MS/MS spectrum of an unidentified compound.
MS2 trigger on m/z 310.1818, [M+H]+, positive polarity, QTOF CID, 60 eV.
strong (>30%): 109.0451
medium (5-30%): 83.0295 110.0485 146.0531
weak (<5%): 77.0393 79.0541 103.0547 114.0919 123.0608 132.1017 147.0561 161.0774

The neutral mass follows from [M+H]+ as 310.1818 - 1.0073 = 309.1745 Da.
Within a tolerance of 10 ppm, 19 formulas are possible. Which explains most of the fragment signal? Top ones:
C10H24FN7OS -0.6 ppm, 19%
C17H24FNO3 +1.6 ppm, 92%
C11H25FN5O2P +5.0 ppm, 29%
C15H21F2N5 -6.4 ppm, 88%
C10H21F2N7O2 +6.6 ppm, 30%
C17H24FNO3 accounts for m/z 132.1017 as C6H14NO2+, something the runner-up C15H21F2N5 cannot do.
Most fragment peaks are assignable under C17H24FNO3, so it is kept (+1.6 ppm, RDBE 6).
Peak-by-peak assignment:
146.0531 C10H7F+, loss of C7H18NO3
132.1017 C6H14NO2+, loss of C11H11FO
114.0919 C6H12NO+, loss of C11H13FO2
109.0451 C7H6F+, loss of C10H19NO3; fluorobenzyl
Which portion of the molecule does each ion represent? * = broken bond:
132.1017 *N1C(CO)CCC1CO
109.0451 *Cc1cccc(F)c1
The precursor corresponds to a C17H24FNO3 species with structure CC(CC(=O)N1C(CO)CCC1CO)Cc1cccc(F)c1.
